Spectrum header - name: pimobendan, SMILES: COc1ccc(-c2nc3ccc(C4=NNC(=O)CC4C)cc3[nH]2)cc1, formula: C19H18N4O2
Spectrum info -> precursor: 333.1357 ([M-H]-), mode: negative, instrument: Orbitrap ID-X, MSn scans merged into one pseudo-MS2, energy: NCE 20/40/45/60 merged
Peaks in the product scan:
166.041:22 204.056:25 205.064:215 207.056:27 208.064:24 222.067:63 233.059:277 245.071:24 248.070:23 274.085:63 275.105:94 290.116:114 302.080:215 303.088:32 318.111:936 333.134:999
